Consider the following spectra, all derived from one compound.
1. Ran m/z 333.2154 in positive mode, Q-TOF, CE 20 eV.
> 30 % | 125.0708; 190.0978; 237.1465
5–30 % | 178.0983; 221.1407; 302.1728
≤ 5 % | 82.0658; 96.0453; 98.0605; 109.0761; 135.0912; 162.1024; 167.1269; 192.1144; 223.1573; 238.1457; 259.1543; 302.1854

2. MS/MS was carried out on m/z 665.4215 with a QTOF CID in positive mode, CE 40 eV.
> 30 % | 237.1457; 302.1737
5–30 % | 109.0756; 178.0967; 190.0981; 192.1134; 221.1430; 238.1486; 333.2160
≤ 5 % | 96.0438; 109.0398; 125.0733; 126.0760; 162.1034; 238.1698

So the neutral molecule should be 332.2081 from 333.2154 as [M+H]+, 332.2071 from 665.4215 as [2M+H]+.
{"formula": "C15H24N8O", "fragments": "from the [M+H]+ precursor, 302.1728 C14H20N7O+; 237.1465 C10H17N6O+; 221.1407 C11H17N4O+; 190.0978 C10H12N3O+; 125.0708 C6H9N2O+", "smiles": "CCCn1nnnc1CNC1CC(=O)N(C)C1c1cnn(C)c1C"}
